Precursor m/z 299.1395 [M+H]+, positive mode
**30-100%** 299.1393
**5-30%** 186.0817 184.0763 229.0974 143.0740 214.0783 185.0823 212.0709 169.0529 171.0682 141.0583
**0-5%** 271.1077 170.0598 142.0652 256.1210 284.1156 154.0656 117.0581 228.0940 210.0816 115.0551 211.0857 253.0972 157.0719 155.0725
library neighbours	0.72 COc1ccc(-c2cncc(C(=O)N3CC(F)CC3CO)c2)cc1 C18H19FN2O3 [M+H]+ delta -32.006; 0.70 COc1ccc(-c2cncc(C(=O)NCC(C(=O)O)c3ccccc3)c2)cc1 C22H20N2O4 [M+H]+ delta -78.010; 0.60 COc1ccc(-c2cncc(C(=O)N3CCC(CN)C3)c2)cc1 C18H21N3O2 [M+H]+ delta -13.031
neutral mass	298.1317
formula	C17H18N2O3
fragments	229.0974 C13H13N2O2+; 212.0709 C13H10NO2+; 185.0823 C12H11NO+; 184.0763 C12H10NO+; 171.0682 C11H9NO+; 169.0529 C11H7NO+; 143.0740 C10H9N+; 141.0583 C10H7N+
rdbe	10
smiles	COc1ccc(-c2cncc(C(=O)NC3CCOC3)c2)cc1
instrument	Bruker timsTOF Pro 2
collision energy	stepped 20/40/60 eV
ccs	180.3
